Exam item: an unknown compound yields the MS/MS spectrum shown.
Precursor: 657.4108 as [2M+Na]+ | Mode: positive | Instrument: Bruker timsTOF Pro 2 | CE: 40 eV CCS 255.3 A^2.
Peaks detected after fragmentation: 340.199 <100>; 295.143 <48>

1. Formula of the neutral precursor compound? C18H27N3O2
2. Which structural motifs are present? amide, tertiary amine, benzene ring
3. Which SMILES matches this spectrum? CCCNC(=O)C(C)NC(=O)C1(N(C)C)CCc2ccccc21
4. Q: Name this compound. 2-{[1-(dimethylamino)-2,3-dihydro-1H-inden-1-yl]formamido}-N-propylpropanamide
